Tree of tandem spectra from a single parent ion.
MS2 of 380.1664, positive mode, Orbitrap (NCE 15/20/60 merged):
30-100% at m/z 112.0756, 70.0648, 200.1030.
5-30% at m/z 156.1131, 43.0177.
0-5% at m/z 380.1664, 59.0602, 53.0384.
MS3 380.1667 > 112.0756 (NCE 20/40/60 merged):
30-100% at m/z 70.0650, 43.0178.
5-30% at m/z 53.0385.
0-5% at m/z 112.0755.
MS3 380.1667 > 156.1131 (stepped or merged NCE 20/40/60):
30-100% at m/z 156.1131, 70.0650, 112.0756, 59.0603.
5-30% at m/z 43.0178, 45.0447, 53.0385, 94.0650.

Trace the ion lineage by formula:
C14H26N3O9+ -(C8H16N2O8)-> C6H10NO+
C14H26N3O9+ -(C7H12O8)-> C7H14N3O+
- Which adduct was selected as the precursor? [M+H]+
- Elemental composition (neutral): C14H25N3O9
- Please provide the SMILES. CC1OC(OC2C(O)C(O)C(O)C(O)C2O)C(N)CC1N=C(N)C(=O)O
- Known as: Kasuminl
